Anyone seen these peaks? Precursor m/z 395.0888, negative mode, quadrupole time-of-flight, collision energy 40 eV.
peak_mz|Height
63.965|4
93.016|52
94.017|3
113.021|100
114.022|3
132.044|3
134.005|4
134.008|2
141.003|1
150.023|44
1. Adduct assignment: [M-H]-
2. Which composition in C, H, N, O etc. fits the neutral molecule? C18H18F2N2O4S
3. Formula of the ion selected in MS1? C18H17F2N2O4S-
4. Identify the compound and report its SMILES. O=C(NCc1ccccc1S(=O)(=O)N1CCOCC1)c1cc(F)ccc1F
5. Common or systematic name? 2,5-difluoro-N-{[2-(morpholine-4-sulfonyl)phenyl]methyl}benzamide
